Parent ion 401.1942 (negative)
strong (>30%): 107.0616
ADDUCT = [M+HCOO]-
CANDIDATE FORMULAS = C18H24N6O2 (-0.2 ppm), C17H29ClN4O2 (-5.4 ppm), C11H29FN8S2 (+5.4 ppm), C14H30ClFN4O3 (-8.6 ppm); 46 CHNOPSFCl formulas within 10 ppm
FORMULA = C18H24N6O2
FRAGMENTS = 107.0616 C6H7N2-
SMILES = CCn1ccnc(N2CCC(NC(=O)Nc3ccnc(C)c3)CC2)c1=O
NAME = 3-[1-(4-ethyl-3-oxo-3,4-dihydropyrazin-2-yl)piperidin-4-yl]-1-(2-methylpyridin-4-yl)urea
INSTRUMENT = Bruker timsTOF Pro 2
COLLISION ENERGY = 40 eV
CCS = 208.2
